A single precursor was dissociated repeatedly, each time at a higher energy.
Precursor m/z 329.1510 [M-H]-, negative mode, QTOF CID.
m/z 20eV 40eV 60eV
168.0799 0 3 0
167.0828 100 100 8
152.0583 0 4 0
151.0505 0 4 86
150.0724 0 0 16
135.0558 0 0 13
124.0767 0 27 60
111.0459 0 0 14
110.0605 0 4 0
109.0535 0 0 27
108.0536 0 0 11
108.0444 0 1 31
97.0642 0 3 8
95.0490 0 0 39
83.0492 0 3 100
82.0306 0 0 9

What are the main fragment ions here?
167.0828 C8H11N2O2-; 151.0505 C7H7N2O2-; 135.0558 C7H7N2O-; 124.0767 C7H10NO-; 109.0535 C6H7NO-; 108.0444 C6H6NO-; 95.0490 C6H7O-
Determine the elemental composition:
C18H22N2O4
Predicted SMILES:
Cc1noc(C(C)C)c1C(=O)NCC(C)(C(=O)O)c1ccccc1
